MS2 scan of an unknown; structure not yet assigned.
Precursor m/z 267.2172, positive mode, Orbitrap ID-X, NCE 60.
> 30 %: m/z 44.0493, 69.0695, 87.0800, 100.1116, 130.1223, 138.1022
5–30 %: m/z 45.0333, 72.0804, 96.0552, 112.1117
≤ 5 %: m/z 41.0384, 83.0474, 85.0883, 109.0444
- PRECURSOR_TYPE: [M+H]+
- Proposed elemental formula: C14H26N4O
- Structural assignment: CC(N(C)Cc1nnc2n1CCCCC2)C(C)(C)O
